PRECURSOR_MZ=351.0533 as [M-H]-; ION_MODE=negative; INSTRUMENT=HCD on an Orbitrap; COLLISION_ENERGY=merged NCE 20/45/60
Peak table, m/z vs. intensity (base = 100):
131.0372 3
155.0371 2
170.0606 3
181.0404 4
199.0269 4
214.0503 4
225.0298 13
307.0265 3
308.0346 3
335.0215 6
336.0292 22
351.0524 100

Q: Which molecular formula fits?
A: C19H13ClN2O3
Q: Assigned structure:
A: C1=C(Nc2ccc(Cl)cc2)C(=O)c2c(n(C)c3ccc(O)cc23)C1=O
Q: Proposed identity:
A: Antifungal agent 1
